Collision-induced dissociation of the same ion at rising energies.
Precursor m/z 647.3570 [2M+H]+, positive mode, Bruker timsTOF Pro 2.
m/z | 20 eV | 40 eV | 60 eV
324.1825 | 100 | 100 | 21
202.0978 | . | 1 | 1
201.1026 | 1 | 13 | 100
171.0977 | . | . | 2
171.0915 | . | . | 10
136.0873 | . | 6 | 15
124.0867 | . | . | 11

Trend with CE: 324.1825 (C18H22N5O+) dominant early, 201.1026 (C12H13N2O+) dominant late.
Assign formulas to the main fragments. 324.1825 C18H22N5O+, 201.1026 C12H13N2O+, 136.0873 C7H10N3+, 124.0867 C6H10N3+. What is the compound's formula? C18H21N5O. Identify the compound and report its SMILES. c1cc(C#N)cc(C2CN(Cc3nnc(C4CC4)n3C)CCO2)c1. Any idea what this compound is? 3-{4-[(5-cyclopropyl-4-methyl-4H-1,2,4-triazol-3-yl)methyl]morpholin-2-yl}benzonitrile.
